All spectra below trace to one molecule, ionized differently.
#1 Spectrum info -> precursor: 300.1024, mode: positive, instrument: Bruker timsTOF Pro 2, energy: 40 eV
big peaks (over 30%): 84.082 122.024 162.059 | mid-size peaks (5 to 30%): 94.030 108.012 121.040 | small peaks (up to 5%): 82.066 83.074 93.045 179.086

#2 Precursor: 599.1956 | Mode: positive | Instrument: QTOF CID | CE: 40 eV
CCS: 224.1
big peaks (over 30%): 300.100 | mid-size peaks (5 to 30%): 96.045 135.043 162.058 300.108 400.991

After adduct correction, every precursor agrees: 299.0951 from 300.1024 as [M+H]+; 299.0942 from 599.1956 as [2M+H]+.
Formula: C12H17N3O4S
Fragments: from the [2M+H]+ precursor, 300.100 C12H18N3O4S+, 162.058 C6H12NO2S+, 96.045 C5H6NO+
Smiles: CS(=O)(=O)N1CCCC(NC(=O)c2cccnc2O)C1
